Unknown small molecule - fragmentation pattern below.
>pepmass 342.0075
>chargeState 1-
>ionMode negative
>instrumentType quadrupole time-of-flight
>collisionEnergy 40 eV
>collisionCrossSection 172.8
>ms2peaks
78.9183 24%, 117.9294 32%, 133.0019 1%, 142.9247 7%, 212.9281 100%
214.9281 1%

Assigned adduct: [M-H]-. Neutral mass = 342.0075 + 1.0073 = 343.0148 Da.
Elemental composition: C10H13BrF3N3O2, +1.3 ppm, RDBE 4.
Assigned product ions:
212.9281 C4HBrF3N2-, loss of C6H11NO2
142.9247 C3BrN2-, loss of C7H12F3NO2
78.9183 Br-, loss of C10H12F3N3O2; bromide
Fragmentation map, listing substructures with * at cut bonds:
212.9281 *c1n[nH]c(C(F)(F)F)c1Br
142.9247 *c1n[nH]c(*)c1Br
Structure: CCC(O)C(C)NC(=O)c1n[nH]c(C(F)(F)F)c1Br (C10H13BrF3N3O2).
